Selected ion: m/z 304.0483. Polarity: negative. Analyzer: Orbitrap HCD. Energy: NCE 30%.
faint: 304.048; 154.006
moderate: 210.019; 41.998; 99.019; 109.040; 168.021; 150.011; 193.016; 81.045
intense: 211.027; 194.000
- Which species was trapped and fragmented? [M-H]-
- Product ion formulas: 211.027 C9H8ClN2O2-, 194.000 C9H5ClNO2-, 109.040 C5H5N2O-, 99.019 C3H3N2O2-, 41.998 CNO-
- What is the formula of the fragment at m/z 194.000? C9H5ClNO2-
- What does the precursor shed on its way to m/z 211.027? C5H3NO
- Top-ranked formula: C14H12ClN3O3
- What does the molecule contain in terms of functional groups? amide, benzene ring, furan, aryl chloride
- Propose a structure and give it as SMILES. O=C(CNC(=O)c1ccc(Cl)cc1)NN=Cc1ccoc1
